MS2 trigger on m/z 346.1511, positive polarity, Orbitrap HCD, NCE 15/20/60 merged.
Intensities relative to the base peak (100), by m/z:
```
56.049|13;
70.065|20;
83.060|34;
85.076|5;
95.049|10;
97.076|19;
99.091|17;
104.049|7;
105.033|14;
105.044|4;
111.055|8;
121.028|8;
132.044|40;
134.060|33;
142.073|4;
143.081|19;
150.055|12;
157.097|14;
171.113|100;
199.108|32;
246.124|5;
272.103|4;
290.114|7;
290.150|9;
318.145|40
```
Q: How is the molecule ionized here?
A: [M+H]+
Q: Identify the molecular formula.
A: C16H19N5O4
Q: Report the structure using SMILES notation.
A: CCOC(=O)N1CCN(C(=O)Cn2nnc3ccccc3c2=O)CC1
